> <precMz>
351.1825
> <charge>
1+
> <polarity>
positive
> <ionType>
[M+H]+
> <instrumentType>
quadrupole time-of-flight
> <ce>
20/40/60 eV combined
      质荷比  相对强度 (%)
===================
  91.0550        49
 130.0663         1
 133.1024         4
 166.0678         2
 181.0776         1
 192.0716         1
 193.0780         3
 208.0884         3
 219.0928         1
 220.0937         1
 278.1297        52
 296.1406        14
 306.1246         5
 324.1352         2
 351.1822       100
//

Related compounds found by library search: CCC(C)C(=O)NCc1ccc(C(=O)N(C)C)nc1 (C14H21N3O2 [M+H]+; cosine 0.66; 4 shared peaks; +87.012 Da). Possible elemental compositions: C13H22N10S (+0.7 ppm), C11H24FN8O2P (+2.4 ppm), C20H22N4O2 (+2.7 ppm), C12H27ClN8S (-4.5 ppm); 44 CHNOPSFCl formulas within 10 ppm. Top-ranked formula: C20H22N4O2. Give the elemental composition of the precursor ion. C20H23N4O2+. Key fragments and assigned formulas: 306.1246 C18H16N3O2+, 278.1297 C17H16N3O+, 133.1024 C10H13+, 91.0550 C7H7+. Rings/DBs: 12. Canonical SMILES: CCC(Cc1ccccc1)c1nc(-c2ccc(C(=O)N(C)C)nc2)no1.
